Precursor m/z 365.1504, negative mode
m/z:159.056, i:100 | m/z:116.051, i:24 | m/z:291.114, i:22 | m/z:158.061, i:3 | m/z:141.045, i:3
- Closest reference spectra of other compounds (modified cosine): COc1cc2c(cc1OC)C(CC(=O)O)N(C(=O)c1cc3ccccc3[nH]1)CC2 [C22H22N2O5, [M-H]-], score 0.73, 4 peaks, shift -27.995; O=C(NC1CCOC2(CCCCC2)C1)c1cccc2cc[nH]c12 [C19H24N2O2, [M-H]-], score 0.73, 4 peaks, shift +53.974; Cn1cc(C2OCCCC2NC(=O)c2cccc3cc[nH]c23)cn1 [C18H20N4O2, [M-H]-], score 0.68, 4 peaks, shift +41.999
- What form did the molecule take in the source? [M-H]-
- Which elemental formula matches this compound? C21H22N2O4
- Top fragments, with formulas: 291.114 C18H15N2O2-, 159.056 C9H7N2O-, 158.061 C10H8NO-, 116.051 C8H6N-
- Top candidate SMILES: COC(=O)CC(C)(NC(=O)c1cc2ccccc2[nH]1)c1cccc(OC)c1
- Instrument: Bruker timsTOF Pro 2
- Which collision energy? stepped 20/40/60 eV
- Collision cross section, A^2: 188.2
